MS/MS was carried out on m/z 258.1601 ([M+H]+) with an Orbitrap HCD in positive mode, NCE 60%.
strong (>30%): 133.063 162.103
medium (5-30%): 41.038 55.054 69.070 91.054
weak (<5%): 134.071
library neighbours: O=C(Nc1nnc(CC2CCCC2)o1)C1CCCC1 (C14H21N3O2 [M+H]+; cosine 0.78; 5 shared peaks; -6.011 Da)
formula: C15H19N3O
precursor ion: C15H20N3O+
smiles: CC(C(=O)N1c2ccncc2N2CCC1C2)C1CC1
name: 2-cyclopropyl-1-{1,4,8-triazatricyclo[7.2.1.0,2,7]dodeca-2,4,6-trien-8-yl}propan-1-one
